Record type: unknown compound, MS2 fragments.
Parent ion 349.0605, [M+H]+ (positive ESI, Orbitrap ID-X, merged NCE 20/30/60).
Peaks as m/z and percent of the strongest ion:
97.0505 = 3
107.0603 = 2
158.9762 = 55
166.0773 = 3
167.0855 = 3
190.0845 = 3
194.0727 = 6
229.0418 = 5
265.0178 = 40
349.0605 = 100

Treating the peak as [M+H]+ leaves a neutral of 349.0605 - 1.0073 = 348.0532 Da.
Neutral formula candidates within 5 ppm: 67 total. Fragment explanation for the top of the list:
C14H10ClFN6O2 -1.6 ppm, 100%
C11H13FN4O6S -2.2 ppm, 100%
C16H14Cl2N4O -3.6 ppm, 100%
Tied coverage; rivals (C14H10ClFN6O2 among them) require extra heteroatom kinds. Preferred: C16H14Cl2N4O, -3.6 ppm, RDBE 11.
Consistent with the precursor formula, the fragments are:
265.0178 C14H11Cl2O+, loss of C2H4N4
229.0418 C14H10ClO+, loss of C2H5ClN4
158.9762 C7H5Cl2+, loss of C9H10N4O
97.0505 C3H5N4+, loss of C13H10Cl2O
Which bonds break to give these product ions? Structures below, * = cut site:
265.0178 *Cc1cccc(OCc2c(Cl)cccc2Cl)c1
158.9762 *Cc1c(Cl)cccc1Cl
97.0505 *CNc1ncn[nH]1
Solution: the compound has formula C16H14Cl2N4O and SMILES Clc1cccc(Cl)c1COc1cccc(CNc2ncn[nH]2)c1.
